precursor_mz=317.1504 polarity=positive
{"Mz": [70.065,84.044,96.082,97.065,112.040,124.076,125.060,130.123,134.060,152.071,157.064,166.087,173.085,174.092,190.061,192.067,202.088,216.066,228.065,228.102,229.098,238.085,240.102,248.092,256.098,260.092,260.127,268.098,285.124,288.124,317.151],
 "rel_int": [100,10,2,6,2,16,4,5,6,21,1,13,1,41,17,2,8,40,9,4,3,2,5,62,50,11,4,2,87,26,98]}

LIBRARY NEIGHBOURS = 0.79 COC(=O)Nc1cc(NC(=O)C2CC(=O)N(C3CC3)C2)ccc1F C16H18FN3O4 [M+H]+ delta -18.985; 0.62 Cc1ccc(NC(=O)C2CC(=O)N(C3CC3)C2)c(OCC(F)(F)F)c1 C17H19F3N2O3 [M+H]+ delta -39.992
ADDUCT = [M+H]+
FORMULA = C17H20N2O4
FRAGMENTS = 285.124 C16H17N2O3+, 256.098 C15H14NO3+, 248.092 C13H14NO4+, 174.092 C11H12NO+, 70.065 C4H8N+
DIAGNOSTIC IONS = 70.065 = pyrrolinium (proline/pyrrolidine immonium)
GROUPS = ester; amide; lactam; methoxy; benzene ring
SMILES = COC(=O)c1ccc(C)c(NC(=O)C2CC(=O)N(C3CC3)C2)c1
INSTRUMENT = Bruker timsTOF Pro 2
COLLISION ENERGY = 20 eV
CCS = 178.0
